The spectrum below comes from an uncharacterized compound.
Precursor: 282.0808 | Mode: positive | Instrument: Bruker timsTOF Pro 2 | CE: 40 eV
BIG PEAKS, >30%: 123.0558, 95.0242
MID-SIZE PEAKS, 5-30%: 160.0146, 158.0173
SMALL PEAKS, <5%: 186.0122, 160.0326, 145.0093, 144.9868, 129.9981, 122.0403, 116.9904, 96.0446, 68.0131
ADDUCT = [M+H]+
FORMULA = C13H13ClFN3O
SMILES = CCn1cc(C(=O)N(C)c2ccc(F)c(Cl)c2)cn1
